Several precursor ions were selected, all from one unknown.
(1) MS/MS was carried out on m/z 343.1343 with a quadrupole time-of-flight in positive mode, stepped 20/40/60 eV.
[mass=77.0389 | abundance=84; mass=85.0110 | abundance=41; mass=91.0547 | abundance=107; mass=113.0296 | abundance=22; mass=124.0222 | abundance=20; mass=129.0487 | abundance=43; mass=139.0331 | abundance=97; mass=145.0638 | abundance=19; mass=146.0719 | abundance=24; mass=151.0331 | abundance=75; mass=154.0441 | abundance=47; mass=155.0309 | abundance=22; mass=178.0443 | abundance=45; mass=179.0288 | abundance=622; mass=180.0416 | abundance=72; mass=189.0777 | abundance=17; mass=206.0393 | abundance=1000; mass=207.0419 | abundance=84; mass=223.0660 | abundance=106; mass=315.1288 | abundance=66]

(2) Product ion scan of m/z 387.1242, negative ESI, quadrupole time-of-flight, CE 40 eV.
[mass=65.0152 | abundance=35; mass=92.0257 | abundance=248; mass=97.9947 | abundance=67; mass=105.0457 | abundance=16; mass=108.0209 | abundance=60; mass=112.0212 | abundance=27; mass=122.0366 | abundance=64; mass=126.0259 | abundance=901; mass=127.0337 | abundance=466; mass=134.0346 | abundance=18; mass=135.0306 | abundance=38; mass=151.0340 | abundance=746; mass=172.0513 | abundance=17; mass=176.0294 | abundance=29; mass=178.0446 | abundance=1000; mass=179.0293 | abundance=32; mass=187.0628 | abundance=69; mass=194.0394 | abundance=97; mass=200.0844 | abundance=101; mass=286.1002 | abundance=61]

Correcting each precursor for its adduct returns 342.1270 from 343.1343 as [M+H]+, 342.1260 from 387.1242 as [M+HCOO]-.
Proposed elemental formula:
C16H18N6OS
Which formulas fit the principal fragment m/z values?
from the [M+H]+ precursor, 315.1288 C16H19N4OS+; 223.0660 C9H11N4OS+; 206.0393 C9H8N3OS+; 91.0547 C7H7+; 77.0389 C6H5+
Q: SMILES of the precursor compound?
C(CC1(CCC#C)N=N1)NC(=O)c1cnn(-c2nc(CC)cs2)c1
Substance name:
N-{2-[3-(but-3-yn-1-yl)-3H-diazirin-3-yl]ethyl}-1-(4-ethyl-1,3-thiazol-2-yl)-1H-pyrazole-4-carboxamide
